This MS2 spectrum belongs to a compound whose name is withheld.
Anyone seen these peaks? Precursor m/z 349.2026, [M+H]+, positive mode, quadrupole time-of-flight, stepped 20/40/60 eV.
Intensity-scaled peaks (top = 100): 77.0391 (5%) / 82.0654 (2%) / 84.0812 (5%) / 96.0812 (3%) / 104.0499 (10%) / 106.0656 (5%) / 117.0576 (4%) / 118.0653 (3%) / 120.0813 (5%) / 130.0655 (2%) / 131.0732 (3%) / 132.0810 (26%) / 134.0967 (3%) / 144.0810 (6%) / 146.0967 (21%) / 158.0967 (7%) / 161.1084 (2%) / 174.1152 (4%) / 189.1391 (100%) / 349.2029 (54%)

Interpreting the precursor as [M+H]+ gives M = 349.2026 - 1.0073, i.e. 348.1953 Da.
Mass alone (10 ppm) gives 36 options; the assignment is C21H24N4O, error +0.9 ppm, RDBE 12.
Taking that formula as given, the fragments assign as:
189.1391 C12H17N2+, loss of C9H8N2O
158.0967 C11H12N+, loss of C10H13N3O
146.0967 C10H12N+, loss of C11H13N3O
144.0810 C10H10N+, loss of C11H15N3O
132.0810 C9H10N+, loss of C12H15N3O
104.0499 C7H6N+, loss of C14H19N3O
77.0391 C6H5+, loss of C15H20N4O; phenyl
The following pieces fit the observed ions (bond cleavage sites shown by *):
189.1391 *CN1CCCN(c2ccccc2)CC1
158.0967 *CCCN(CC*)c1ccccc1
77.0391 *c1ccccc1
The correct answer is 3-methyl-2-[(4-phenyl-1,4-diazepan-1-yl)methyl]-3,4-dihydroquinazolin-4-one, C21H24N4O, SMILES Cn1c(CN2CCCN(c3ccccc3)CC2)nc2ccccc2c1=O.
